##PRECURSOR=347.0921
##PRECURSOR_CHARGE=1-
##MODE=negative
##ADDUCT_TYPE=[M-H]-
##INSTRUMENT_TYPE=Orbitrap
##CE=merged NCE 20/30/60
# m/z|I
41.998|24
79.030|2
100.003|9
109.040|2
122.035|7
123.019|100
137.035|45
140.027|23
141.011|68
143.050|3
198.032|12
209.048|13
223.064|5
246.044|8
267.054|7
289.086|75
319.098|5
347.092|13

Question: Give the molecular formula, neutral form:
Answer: C16H17ClN4O3
Question: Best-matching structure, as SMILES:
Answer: Cc1cc(OCC(=O)NCCNC(=O)c2cnccn2)ccc1Cl
